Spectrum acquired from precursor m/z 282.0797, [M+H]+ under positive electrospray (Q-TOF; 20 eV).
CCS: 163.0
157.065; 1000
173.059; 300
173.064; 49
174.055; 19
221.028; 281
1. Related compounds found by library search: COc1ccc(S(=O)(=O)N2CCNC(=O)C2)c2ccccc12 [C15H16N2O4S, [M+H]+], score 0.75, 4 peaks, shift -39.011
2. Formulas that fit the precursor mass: C11H9F2N5O2 (0.0 ppm), C13H15NO4S (+0.9 ppm), C11H18ClFNO2P (-8.4 ppm); 31 CHNOPSFCl formulas within 10 ppm
3. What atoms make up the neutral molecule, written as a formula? C13H15NO4S
4. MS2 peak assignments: 221.028 C11H9O3S+; 157.065 C11H9O+
5. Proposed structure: COc1ccc2cc(S(=O)(=O)NCCO)ccc2c1
6. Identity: N-(2-hydroxyethyl)-6-methoxynaphthalene-2-sulfonamide
